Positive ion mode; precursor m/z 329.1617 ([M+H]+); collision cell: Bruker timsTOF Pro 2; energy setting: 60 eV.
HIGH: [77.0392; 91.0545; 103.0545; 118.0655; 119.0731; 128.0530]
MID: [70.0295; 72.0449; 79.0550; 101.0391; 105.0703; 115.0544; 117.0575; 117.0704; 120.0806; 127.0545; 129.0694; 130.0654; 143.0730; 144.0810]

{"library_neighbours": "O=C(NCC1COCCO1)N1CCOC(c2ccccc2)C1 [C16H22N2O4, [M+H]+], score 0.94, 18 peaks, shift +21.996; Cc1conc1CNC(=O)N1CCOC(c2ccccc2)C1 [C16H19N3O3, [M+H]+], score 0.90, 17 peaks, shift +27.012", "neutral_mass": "328.1535", "candidate_formulas": "C11H26Cl2N6O (-0.3 ppm), C17H20N4O3 (+2.7 ppm), C9H25ClN8OS (-5.0 ppm), C11H21N8O2P (+5.8 ppm), C14H26F2O4S (+7.4 ppm); 43 CHNOPSFCl formulas within 10 ppm", "formula": "C17H20N4O3", "fragments": "118.0655 C8H8N+; 103.0545 C8H7+; 91.0545 C7H7+", "diagnostic_ions": "91.0545 = benzyl/tropylium; 77.0392 = phenyl", "groups": "urea; benzene ring; morpholine", "smiles": "O=C(NCc1nc(C2CC2)no1)N1CCOC(c2ccccc2)C1", "name": "N-[(3-cyclopropyl-1,2,4-oxadiazol-5-yl)methyl]-2-phenylmorpholine-4-carboxamide"}
